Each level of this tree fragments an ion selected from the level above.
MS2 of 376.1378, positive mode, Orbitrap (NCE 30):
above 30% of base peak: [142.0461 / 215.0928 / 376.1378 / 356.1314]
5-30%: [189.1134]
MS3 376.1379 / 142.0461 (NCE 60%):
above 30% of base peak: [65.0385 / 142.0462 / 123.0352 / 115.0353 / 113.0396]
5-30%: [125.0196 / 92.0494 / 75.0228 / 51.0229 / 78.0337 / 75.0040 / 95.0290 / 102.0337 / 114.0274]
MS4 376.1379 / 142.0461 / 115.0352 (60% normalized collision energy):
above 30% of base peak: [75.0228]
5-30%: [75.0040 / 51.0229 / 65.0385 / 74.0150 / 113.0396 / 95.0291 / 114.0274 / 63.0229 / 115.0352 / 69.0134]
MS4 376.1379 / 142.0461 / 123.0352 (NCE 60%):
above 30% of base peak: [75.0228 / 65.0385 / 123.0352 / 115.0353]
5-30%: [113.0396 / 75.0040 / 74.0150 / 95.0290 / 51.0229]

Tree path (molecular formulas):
C18H17F3N5O+, minus C11H11FN4O gives C7H6F2N+, minus CHN gives C6H5F2+
Adduct	[M+H]+
Formula	C18H16F3N5O
Smiles	Cn1nc(-c2cccnc2)cc1CNC(=O)Nc1ccc(C(F)(F)F)cc1
